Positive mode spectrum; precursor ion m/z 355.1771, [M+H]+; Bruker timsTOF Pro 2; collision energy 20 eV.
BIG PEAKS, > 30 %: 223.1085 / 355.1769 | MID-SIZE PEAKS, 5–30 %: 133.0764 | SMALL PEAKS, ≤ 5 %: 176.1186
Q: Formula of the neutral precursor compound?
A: C19H22N4O3
Q: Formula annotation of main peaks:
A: 223.1085 C11H15N2O3+, 176.1186 C10H14N3+, 133.0764 C8H9N2+
Q: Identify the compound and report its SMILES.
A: COC(=O)c1c(C)[nH]c(C(=O)NCCn2c(C)nc3ccccc32)c1C
